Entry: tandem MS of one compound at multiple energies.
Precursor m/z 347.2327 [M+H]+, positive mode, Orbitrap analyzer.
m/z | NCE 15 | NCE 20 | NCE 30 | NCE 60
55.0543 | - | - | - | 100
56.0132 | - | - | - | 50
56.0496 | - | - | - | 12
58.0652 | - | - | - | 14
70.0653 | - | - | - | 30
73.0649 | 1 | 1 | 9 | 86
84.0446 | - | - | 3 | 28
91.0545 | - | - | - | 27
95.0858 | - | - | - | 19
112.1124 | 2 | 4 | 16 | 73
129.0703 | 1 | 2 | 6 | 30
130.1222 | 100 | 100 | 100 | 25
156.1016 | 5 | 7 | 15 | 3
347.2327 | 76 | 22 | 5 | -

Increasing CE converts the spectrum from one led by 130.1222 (C7H16NO+) to one led by 55.0543 (C4H7+).
What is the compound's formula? C20H30N2O3. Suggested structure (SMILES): CC1CN(C(=O)NCC2(c3ccccc3)CCOCC2)CC(C)(C)O1.
